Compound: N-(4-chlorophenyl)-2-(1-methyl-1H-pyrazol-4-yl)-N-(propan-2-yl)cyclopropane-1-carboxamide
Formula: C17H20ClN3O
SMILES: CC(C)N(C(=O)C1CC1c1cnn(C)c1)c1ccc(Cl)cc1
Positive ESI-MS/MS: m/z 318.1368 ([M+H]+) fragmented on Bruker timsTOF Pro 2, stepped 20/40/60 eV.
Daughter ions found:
strong (>30%): 318.138 [C17H21ClN3O+]
medium (5-30%): 94.066 [C6H8N+] 121.077 130.066 [C9H8N+] 149.072 276.091 [C14H15ClN3O+]
weak (<5%): 80.050 [C5H6N+] 93.055 107.061 126.012 [C6H5ClN+] 131.072 [C9H9N+] 166.043 [C9H9ClN+] 194.038 [C10H9ClNO+]
CCS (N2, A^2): 182.4
